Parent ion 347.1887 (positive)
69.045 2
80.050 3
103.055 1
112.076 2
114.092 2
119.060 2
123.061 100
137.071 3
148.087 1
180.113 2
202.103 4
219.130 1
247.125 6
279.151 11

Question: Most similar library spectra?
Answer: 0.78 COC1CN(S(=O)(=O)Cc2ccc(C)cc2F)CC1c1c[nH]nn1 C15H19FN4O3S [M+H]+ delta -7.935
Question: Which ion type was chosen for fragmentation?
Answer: [M+H]+
Question: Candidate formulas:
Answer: C15H24F2N4O3 (-0.6 ppm), C18H23FN4O2 (+2.7 ppm), C13H29F2N2O4P (-5.4 ppm), C20H26O5 (+9.8 ppm); 44 CHNOPSFCl formulas within 10 ppm
Question: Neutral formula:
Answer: C18H23FN4O2
Question: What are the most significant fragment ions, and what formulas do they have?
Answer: 279.151 C15H20FN2O2+; 247.125 C14H16FN2O+; 123.061 C8H8F+
Question: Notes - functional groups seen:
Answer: amide; methoxy; tertiary amine; benzene ring; pyrrolidine; imidazole; aryl fluoride
Question: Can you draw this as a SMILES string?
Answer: COC1CC(c2ncc[nH]2)N(CC(=O)NCc2ccc(C)c(F)c2)C1
Question: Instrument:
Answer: Bruker timsTOF Pro 2
Question: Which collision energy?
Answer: 40 eV
Question: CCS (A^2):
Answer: 188.6
